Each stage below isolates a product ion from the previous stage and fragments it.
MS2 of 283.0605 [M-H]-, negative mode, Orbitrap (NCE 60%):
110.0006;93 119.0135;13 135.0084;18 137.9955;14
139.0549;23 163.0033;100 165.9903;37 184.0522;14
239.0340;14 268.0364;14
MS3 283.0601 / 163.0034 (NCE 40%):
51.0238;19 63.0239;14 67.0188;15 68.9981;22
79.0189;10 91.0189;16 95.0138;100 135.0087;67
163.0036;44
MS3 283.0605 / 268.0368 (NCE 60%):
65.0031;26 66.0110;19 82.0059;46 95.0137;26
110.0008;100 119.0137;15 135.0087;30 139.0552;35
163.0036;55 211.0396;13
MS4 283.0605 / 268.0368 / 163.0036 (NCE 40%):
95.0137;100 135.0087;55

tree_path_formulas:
C16H11O5-, minus C8H8O gives C8H3O4-
C16H11O5-, minus CH3 gives C15H8O5-, minus C7H5O gives C8H3O4-
{"formula": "C16H12O5", "np_class": "Shikimates and Phenylpropanoids; Flavonoids", "name": "Wogonin", "smiles": "COc1c(O)cc(O)c2c(=O)cc(-c3ccccc3)oc12"}
